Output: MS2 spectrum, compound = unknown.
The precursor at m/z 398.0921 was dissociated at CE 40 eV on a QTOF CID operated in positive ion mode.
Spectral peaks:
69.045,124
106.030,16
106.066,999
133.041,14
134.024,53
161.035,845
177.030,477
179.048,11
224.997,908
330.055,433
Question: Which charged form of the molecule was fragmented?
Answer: [M+H]+
Question: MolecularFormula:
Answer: C18H15N5O4S
Question: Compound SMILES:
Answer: O=c1[nH]c(=O)c2cc(S(=O)(=O)Nc3ccc(Cn4ccnc4)cc3)ccc2[nH]1
